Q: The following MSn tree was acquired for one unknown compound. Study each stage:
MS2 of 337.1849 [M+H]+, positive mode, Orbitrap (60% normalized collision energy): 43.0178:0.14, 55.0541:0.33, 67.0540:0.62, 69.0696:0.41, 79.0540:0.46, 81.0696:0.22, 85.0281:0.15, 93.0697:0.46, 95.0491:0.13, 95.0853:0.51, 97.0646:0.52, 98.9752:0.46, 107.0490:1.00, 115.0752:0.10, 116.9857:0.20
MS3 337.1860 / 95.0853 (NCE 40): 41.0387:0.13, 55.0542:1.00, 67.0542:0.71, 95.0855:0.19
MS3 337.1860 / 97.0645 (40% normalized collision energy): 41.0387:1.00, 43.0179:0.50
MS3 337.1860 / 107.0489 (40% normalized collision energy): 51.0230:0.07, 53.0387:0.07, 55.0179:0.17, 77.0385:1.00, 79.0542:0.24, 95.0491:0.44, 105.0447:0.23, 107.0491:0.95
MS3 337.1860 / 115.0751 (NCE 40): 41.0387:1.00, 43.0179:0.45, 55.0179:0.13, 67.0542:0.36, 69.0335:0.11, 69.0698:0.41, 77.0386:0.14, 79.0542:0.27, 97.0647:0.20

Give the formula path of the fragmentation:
C15H29O8+, minus C8H18O8 gives C7H11+
C15H29O8+, minus C9H20O7 gives C6H9O+
C15H29O8+, minus C8H22O7 gives C7H7O+
C15H29O8+, minus C9H18O6 gives C6H11O2+
{"formula": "C15H28O8", "class": "Fatty acyl glycosides", "smiles": "C1(OCCC(CCO)C(C=C)CO)OC(CO)C(O)C(O)C1O"}
